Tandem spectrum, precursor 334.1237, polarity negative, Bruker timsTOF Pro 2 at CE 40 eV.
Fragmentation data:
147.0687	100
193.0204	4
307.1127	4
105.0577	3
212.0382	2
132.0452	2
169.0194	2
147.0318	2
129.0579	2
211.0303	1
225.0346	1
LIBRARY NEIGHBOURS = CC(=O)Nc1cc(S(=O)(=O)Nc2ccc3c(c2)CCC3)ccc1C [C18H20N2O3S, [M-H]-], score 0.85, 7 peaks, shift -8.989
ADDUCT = [M-H]-
NEUTRAL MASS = 335.1304
FORMULA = C16H21N3O3S
FRAGMENTS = 307.1127 C15H19N2O3S-; 193.0204 C9H7NO2S-; 147.0687 C9H9NO-
GROUPS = amide, nitrile, sulfonamide, benzene ring
SMILES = CC(=O)Nc1cc(S(=O)(=O)N(C)C(C)(C#N)C2CC2)ccc1C
